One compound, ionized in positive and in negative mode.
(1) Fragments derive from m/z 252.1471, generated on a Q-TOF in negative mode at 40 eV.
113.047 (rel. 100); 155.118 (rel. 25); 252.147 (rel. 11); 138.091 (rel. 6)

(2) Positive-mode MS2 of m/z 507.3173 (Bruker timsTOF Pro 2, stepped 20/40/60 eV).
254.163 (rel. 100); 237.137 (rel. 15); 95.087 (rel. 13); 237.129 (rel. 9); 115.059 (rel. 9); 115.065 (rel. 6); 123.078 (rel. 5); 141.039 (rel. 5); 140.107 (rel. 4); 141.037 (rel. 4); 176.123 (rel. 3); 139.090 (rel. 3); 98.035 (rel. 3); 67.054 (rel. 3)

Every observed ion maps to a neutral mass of 253.1544 from 252.1471 as [M-H]-, 253.1550 from 507.3173 as [2M+H]+.
Question: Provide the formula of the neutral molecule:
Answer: C11H19N5O2
Question: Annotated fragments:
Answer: from the [M-H]- precursor, 155.118 C8H15N2O-, 138.091 C8H12NO-, 113.047 C3H5N4O-
Question: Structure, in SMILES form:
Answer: CC1(N)CCCCC1C(=O)NCc1n[nH]c(=O)[nH]1
Question: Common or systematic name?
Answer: 2-amino-2-methyl-N-[(5-oxo-4,5-dihydro-1H-1,2,4-triazol-3-yl)methyl]cyclohexane-1-carboxamide
